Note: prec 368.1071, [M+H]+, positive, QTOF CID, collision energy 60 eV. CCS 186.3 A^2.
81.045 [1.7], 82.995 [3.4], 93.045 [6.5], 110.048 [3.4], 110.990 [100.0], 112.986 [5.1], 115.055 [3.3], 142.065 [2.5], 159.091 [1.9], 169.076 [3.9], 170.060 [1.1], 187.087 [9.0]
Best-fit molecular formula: C19H17N3O3S. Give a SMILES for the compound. O=C(CCNC(=O)c1cccs1)Nc1cccnc1Oc1ccccc1.
